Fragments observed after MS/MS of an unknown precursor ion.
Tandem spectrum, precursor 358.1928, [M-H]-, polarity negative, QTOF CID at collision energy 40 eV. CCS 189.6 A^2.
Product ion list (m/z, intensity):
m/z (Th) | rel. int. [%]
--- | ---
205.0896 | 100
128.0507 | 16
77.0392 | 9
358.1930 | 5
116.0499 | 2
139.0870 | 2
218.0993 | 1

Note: [M-H]- assumed; M = 358.1928 + 1.0073 = 359.2001 Da.
10 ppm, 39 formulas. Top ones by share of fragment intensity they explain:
C23H25N3O +0.9 ppm, 100%
C13H23F2N9O +2.0 ppm, 100%
C16H22FN9 +5.2 ppm, 100%
Candidates C23H25N3O and C16H22FN9 explain the spectrum equally; C23H25N3O is correct (+0.9 ppm, RDBE 13).
My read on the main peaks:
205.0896 C15H11N-, loss of C8H13N2O
128.0507 C9H6N-, loss of C14H18N2O
77.0392 C6H5-, loss of C17H19N3O
Which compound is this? N-[2-(1H-indol-3-yl)-2-phenylethyl]-5-azaspiro[2.4]heptane-5-carboxamide, C23H25N3O, SMILES O=C(NCC(c1ccccc1)c1c[nH]c2ccccc12)N1CCC2(CC2)C1.
